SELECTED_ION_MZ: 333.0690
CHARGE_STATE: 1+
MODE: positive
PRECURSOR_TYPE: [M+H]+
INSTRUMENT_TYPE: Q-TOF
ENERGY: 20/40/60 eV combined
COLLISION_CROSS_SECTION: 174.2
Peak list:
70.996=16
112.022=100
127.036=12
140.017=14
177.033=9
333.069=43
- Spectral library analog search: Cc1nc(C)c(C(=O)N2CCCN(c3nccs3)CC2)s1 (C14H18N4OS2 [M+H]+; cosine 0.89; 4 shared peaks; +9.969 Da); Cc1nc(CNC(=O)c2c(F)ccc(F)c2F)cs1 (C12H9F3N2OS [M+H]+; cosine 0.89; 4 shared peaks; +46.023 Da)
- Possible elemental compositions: C11H22ClO5PS (+0.9 ppm), C9H15F6O4P (+1.5 ppm), C9H17ClN2O9 (-1.6 ppm), C14H12F4N2OS (+3.2 ppm); 102 CHNOPSFCl formulas within 10 ppm
- Predicted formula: C14H12F4N2OS
- Which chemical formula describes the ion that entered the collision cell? C14H13F4N2OS+
- Structure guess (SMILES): Cc1nc(CC(=O)NC(c2ccc(F)cc2)C(F)(F)F)cs1
